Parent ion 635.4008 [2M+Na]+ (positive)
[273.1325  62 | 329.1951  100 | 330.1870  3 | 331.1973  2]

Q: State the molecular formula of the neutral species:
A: C16H26N4O2
Q: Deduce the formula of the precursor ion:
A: C32H52N8NaO4+
Q: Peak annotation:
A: 329.1951 C16H26N4NaO2+, 273.1325 C12H18N4NaO2+
Q: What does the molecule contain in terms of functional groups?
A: amide, pyrazole
Q: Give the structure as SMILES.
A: Cc1c(C(=O)N(CC(N)=O)C2CCCC2)cnn1C(C)(C)C
Q: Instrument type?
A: Bruker timsTOF Pro 2
Q: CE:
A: 60 eV
Q: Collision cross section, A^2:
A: 256.6
